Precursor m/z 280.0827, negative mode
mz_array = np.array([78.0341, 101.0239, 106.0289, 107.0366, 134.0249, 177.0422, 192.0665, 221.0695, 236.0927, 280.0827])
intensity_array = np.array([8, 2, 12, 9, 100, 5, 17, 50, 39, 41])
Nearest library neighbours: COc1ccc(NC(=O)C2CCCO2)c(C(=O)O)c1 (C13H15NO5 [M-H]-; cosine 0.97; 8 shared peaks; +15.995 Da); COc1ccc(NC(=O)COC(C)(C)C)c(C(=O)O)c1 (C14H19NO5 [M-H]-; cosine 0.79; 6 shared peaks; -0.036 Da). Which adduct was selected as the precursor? [M-H]-. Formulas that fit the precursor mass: C13H15NO6 (+0.1 ppm), C11H14F3NO4 (+8.8 ppm), C17H15NOS (+9.0 ppm); 24 CHNOPSFCl formulas within 10 ppm. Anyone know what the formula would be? C13H15NO6. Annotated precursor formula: C13H14NO6-. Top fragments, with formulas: 236.0927 C12H14NO4-; 221.0695 C11H11NO4-; 134.0249 C7H4NO2-. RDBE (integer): 7. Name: 2-(1,4-dioxane-2-amido)-5-methoxybenzoic acid. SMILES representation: COc1ccc(NC(=O)C2COCCO2)c(C(=O)O)c1. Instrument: Bruker timsTOF Pro 2. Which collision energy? stepped 20/40/60 eV. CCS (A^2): 175.6.
